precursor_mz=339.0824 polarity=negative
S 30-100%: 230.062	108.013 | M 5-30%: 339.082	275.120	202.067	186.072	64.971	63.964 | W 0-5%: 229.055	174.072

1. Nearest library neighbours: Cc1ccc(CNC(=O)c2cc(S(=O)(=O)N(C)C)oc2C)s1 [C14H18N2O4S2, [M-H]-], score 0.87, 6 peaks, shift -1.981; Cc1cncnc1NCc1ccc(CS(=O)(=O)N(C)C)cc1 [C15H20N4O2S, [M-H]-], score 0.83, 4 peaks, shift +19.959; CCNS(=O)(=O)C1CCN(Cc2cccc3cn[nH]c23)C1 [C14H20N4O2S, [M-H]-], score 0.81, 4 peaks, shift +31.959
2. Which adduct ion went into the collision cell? [M-H]-
3. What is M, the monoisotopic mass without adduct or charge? 340.0893
4. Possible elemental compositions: C15H17FN2O4S (+1.1 ppm), C13H14F2N6OS (-6.2 ppm), C13H20ClF2N2O2P (-6.5 ppm); 95 CHNOPSFCl formulas within 10 ppm
5. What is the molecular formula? C15H17FN2O4S
6. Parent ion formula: C15H16FN2O4S-
7. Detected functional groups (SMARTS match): amide, sulfonamide, benzene ring, furan, aryl fluoride
8. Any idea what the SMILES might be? Cc1cc(NC(=O)c2cc(S(=O)(=O)N(C)C)oc2C)ccc1F
9. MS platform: Bruker timsTOF Pro 2
10. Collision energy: stepped 20/40/60 eV
11. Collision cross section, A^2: 183.6
